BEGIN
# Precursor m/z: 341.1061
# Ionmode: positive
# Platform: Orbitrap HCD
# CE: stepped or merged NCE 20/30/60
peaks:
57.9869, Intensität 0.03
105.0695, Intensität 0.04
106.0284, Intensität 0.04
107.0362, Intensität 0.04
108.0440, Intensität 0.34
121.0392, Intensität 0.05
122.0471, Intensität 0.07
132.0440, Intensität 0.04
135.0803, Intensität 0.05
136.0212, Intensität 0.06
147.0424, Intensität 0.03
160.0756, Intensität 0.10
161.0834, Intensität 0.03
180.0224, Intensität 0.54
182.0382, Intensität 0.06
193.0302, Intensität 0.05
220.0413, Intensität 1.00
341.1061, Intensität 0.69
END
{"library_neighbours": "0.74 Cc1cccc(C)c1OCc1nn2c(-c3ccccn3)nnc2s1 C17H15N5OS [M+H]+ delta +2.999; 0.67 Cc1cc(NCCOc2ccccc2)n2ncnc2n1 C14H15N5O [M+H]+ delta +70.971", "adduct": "[M+H]+", "neutral_mass": "340.0994", "candidate_formulas": "C8H20Cl2F2N6O2 (-1.4 ppm), C17H16N4O2S (-1.7 ppm), C10H13FN10OS (+2.8 ppm), C12H19F2N2O5P (-3.4 ppm), C10H18F5N2O3P (+3.8 ppm); 42 CHNOPSFCl formulas within 5 ppm", "formula": "C17H16N4O2S", "fragments": "220.0413 C9H8N4OS+; 135.0803 C9H11O+; 105.0695 C8H9+", "smiles": "Cc1ccc(OCc2nn3c(-c4ccoc4C)nnc3s2)cc1C"}
